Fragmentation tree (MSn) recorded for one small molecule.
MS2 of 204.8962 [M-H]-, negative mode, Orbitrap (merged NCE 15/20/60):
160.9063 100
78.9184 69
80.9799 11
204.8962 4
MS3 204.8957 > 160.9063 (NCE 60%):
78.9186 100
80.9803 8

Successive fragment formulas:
C5H2BrO2S- -(CO2)-> C4H2BrS-
Formula	C5H3BrO2S
Class	Thiophenes / Thiophene carboxylic acids and derivatives
Smiles	c1cc(C(=O)O)sc1Br
